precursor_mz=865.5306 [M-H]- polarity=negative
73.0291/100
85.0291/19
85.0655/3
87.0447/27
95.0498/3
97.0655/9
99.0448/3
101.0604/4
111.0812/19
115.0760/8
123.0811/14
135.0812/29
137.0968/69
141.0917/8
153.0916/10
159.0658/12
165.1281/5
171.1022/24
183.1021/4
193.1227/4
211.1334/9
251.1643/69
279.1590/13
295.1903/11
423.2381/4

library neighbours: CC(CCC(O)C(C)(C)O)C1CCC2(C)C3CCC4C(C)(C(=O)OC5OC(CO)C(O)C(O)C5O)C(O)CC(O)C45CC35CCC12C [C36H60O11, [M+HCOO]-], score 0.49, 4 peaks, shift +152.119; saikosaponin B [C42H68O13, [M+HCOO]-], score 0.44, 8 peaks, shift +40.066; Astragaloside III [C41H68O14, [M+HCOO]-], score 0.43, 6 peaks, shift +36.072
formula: C47H78O14
fragments: 251.1643 C15H23O3-, 171.1022 C9H15O3-, 137.0968 C9H13O-, 135.0812 C9H11O-, 111.0812 C7H11O-, 87.0447 C4H7O2-, 85.0291 C4H5O2-, 73.0291 C3H5O2-
rdbe: 9
smiles: C(C)(CC(C)C(=O)O)C(=O)C(C)=CC(C)C1OC2(CCC(C)(C3CC(OC4CCC(OC)C(C)O4)C(C)C4(OC(C5OC(O)(CO)C(C)CC5C)CC4C)O3)O2)CC(O)C1C
name: Dianemycin
instrument: Orbitrap ID-X
collision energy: NCE 45
